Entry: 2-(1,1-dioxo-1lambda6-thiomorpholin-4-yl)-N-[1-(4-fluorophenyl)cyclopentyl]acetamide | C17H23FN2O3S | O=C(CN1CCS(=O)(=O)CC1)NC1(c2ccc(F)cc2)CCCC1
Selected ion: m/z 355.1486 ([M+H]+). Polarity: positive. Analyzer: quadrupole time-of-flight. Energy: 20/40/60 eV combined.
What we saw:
over 30%: 109.0449 [C7H6F+] / 148.0430 [C5H10NO2S+] / 163.0921 [C11H12F+] / 193.0632 [C6H13N2O3S+]. 5 to 30%: 109.0491 / 222.0598. up to 5%: 83.0276 / 83.0303 / 161.0805 / 195.0658 / 222.0627 / 355.1447.
